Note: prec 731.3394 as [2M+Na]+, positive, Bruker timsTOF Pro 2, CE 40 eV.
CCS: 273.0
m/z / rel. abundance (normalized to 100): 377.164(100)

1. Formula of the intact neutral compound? C21H23FN2O2
